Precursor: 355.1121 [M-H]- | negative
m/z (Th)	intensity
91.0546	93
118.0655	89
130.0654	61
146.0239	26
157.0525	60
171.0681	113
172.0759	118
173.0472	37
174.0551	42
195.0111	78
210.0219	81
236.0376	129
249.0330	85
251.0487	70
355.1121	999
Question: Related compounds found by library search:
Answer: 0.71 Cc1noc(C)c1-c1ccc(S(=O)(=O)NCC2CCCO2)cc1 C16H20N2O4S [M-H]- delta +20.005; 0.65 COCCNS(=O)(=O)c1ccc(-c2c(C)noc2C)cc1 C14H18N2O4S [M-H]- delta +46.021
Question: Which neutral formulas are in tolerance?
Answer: C19H20N2O3S (-0.2 ppm), C14H27Cl2N2O2P (+1.8 ppm), C19H23ClF2S (+4.7 ppm); 50 CHNOPSFCl formulas within 5 ppm
Question: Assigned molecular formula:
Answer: C19H20N2O3S
Question: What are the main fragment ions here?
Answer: 236.0376 C11H10NO3S-; 172.0759 C11H10NO-; 171.0681 C11H9NO-; 118.0655 C8H8N-; 91.0546 C7H7-
Question: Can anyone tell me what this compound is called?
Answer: 4-(3,5-DIMETHYL-1,2-OXAZOL-4-YL)-N-(2-PHENYLETHYL)BENZENE-1-SULFONAMIDE
Question: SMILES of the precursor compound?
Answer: Cc1noc(C)c1-c1ccc(S(=O)(=O)NCCc2ccccc2)cc1
Question: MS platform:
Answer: Orbitrap ID-X
Question: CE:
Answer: NCE 20/45/60 merged
